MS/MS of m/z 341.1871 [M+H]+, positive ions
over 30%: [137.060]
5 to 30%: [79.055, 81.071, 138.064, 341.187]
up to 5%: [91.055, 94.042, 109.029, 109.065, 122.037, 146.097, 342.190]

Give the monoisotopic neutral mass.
340.1787
Formula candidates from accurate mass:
C13H24N8OS (+1.3 ppm), C12H26ClFN6O2 (+2.5 ppm), C20H24N2O3 (+3.3 ppm), C14H26F2N2O5 (-3.4 ppm); 41 CHNOPSFCl formulas within 10 ppm
What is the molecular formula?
C20H24N2O3
Precursor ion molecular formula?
C20H25N2O3+
Fragment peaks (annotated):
137.060 C8H9O2+, 81.071 C6H9+, 79.055 C6H7+
Give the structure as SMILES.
c1cc(C(=O)N(C)C2CCCN(c3ccccc3)C2=O)c(C(C)C)o1
Known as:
N-methyl-N-(2-oxo-1-phenylpiperidin-3-yl)-2-(propan-2-yl)furan-3-carboxamide
Instrument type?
Bruker timsTOF Pro 2
Collision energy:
20/40/60 eV combined
